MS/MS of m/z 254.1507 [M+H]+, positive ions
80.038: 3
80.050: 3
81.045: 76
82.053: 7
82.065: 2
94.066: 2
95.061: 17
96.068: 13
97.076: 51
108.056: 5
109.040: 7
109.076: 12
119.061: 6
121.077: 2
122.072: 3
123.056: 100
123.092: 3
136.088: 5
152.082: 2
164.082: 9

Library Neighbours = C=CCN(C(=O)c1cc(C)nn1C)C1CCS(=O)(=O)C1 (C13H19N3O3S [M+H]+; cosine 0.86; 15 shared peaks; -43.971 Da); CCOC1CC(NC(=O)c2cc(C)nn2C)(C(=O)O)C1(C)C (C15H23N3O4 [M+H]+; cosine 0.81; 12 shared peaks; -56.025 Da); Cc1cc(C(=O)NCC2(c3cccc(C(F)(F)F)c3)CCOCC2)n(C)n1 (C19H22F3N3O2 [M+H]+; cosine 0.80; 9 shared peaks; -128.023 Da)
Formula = C12H19N3O3
Fragments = 164.082 C8H10N3O+; 123.056 C6H7N2O+; 109.040 C5H5N2O+; 97.076 C5H9N2+; 96.068 C5H8N2+; 95.061 C5H7N2+; 82.053 C4H6N2+; 81.045 C4H5N2+
Groups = carboxylic acid; amide; pyrazole
Smiles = CCCCC(NC(=O)c1cc(C)nn1C)C(=O)O
Instrument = Bruker timsTOF Pro 2
Collision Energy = 60 eV
Ccs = 164.6
